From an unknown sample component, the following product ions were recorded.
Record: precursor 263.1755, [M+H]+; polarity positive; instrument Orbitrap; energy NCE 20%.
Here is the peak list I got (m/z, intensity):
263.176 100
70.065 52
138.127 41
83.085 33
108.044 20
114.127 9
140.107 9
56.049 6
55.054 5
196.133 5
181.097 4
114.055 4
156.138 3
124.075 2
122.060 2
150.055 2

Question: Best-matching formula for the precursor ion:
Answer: C15H23N2O2+
Question: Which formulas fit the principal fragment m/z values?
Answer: 138.127 C9H16N+; 83.085 C6H11+; 70.065 C4H8N+
Question: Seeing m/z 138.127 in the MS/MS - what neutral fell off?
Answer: C6H7NO2
Question: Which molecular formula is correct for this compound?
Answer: C15H22N2O2
Question: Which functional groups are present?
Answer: amide
Question: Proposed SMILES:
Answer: CN(CC1CCCC1)C(=O)Cc1cc(C2CC2)no1
